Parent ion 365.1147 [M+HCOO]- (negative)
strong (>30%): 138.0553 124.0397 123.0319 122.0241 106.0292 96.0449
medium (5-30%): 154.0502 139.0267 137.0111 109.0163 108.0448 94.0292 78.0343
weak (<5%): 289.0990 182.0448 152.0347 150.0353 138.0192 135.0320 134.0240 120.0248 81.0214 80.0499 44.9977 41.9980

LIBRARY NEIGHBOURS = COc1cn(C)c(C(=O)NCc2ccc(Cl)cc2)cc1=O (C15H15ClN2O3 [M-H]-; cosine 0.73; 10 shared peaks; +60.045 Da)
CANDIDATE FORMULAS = C16H17FN2O4 (-2.3 ppm), C11H20N4O5S (+3.3 ppm), C13H17N6O2P (+4.5 ppm); 28 CHNOPSFCl formulas within 5 ppm
FORMULA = C16H17FN2O4
FRAGMENTS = 138.0553 C7H8NO2-; 122.0241 C6H4NO2-; 96.0449 C5H6NO-
SMILES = COc1cn(CC(=O)NCc2ccc(F)cc2)c(CO)cc1=O
INSTRUMENT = Orbitrap ID-X
COLLISION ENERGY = 60% (normalized)
